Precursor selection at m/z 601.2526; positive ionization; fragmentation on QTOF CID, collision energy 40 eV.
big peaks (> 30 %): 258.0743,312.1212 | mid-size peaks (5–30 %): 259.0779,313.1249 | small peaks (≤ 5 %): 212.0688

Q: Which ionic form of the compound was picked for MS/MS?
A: [2M+Na]+
Q: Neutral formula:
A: C16H19NO4
Q: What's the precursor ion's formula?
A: C32H38N2NaO8+
Q: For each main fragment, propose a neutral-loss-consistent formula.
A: 312.1212 C16H19NNaO4+; 258.0743 C12H13NNaO4+; 212.0688 C11H11NNaO2+
Q: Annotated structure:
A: CC(O)(CN1Cc2ccccc2C1=O)C(=O)OCC1CC1
